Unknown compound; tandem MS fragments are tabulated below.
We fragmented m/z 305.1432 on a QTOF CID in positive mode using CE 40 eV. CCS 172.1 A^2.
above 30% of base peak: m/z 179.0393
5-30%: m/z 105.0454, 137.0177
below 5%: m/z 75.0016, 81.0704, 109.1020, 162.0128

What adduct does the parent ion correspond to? [M+H]+
What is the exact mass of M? 304.1358
Formula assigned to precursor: C15H21N4OS+
State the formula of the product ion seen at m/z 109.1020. C8H13+
Composition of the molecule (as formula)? C15H20N4OS
Ring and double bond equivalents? 8
What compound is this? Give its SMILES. OCC1CCCCCC1Nc1nnc(-c2ccccn2)s1
Chemical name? (2-{[5-(pyridin-2-yl)-1,3,4-thiadiazol-2-yl]amino}cycloheptyl)methanol
